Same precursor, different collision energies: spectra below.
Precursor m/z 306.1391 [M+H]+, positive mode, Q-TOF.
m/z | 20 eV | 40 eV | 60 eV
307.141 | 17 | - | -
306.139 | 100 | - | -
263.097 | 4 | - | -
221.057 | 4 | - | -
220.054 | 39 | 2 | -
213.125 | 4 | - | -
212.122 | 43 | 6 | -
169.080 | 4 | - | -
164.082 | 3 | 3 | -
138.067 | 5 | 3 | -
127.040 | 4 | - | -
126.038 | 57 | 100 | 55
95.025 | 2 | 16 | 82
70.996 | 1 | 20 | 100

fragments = 220.054 C10H10N3OS+, 212.122 C10H18N3S+, 126.038 C6H8NS+, 95.025 C4H3N2O+
formula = C14H19N5OS
smiles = CCc1nc(CN2CCN(C(=O)c3cn[nH]c3)CC2)cs1
name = 1-[(2-ethyl-1,3-thiazol-4-yl)methyl]-4-(1H-pyrazole-4-carbonyl)piperazine
